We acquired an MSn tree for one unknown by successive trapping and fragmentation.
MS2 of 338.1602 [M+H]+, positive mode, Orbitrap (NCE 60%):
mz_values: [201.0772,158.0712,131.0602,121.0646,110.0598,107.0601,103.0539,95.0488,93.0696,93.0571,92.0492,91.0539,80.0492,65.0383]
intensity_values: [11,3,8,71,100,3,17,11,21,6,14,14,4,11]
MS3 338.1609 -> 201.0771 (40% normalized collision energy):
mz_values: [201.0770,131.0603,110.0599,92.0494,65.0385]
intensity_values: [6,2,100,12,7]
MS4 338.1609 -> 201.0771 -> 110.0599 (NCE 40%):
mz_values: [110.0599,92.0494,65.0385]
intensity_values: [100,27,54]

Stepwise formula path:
C18H20N5O2+ -(C8H11NO)-> C10H9N4O+
FORMULA	C18H19N5O2
SMILES	n1ccccc1Cn1ccc(NC(=O)NCCc2ccc(O)cc2)n1
